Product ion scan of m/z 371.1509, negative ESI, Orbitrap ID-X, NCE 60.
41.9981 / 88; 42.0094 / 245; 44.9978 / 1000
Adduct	[M+HCOO]-
Candidate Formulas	C13H22N6O2S (+0.6 ppm), C8H23ClN10S (+3.2 ppm), C14H24F2O6 (-4.3 ppm); 23 CHNOPSFCl formulas within 5 ppm
Formula	C13H22N6O2S
Diagnostic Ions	41.9981 = cyanate
Name	N-(3-Azidopropyl)biotinamide
Smiles	[N-]=[N+]=NCCCNC(=O)CCCCC1SCC2NC(=O)NC21
